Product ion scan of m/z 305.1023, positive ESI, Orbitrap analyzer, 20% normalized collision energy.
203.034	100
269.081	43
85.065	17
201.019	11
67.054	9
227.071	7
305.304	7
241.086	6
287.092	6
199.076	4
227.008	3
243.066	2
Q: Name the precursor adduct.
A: [M+H]+
Q: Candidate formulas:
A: C7H18F2N6OS2 (-0.4 ppm), C16H16O6 (+1.1 ppm), C14H16ClF3N2 (-1.3 ppm), C11H17ClN4O4 (+3.9 ppm); 28 CHNOPSFCl formulas within 5 ppm
Q: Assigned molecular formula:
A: C16H16O6
Q: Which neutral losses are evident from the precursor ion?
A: H4O2 (two waters) to 269.081
Q: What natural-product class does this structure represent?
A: Shikimates and Phenylpropanoids; Coumarins
Q: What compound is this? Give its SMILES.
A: CC(C)(O)C(O)COc1c2occc2cc2ccc(=O)oc12
Q: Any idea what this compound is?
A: Heraclenol
Q: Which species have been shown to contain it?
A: Skimmia laureola, Rhadinothamnus rudis, among others
